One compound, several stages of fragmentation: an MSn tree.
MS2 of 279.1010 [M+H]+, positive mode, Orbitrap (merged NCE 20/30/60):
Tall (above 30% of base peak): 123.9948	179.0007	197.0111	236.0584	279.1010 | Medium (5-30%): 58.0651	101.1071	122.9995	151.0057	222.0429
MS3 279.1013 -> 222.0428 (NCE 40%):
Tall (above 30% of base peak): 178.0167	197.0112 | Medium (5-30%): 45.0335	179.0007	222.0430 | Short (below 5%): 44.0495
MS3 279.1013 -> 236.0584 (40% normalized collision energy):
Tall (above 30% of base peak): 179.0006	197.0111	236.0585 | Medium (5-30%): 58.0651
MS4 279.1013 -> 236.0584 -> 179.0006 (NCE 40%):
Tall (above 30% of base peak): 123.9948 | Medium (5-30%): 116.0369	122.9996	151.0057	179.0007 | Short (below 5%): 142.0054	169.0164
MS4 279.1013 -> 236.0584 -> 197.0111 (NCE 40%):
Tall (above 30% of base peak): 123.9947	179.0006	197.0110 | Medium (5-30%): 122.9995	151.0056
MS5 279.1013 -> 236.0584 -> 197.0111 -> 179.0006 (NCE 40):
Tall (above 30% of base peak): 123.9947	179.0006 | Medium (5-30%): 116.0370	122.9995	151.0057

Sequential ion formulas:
C13H16ClN4O+ -(C3H7N)-> C10H9ClN3O+
C13H16ClN4O+ -(C2H5N)-> C11H11ClN3O+ -(C3H7N)-> C8H4ClN2O+
Which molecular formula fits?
C13H15ClN4O
Proposed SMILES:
CN1CCN(C(=O)c2n[nH]c3ccc(Cl)cc23)CC1
Which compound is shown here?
5-chloro-3-(4-methylpiperazine-1-carbonyl)-1H-indazole
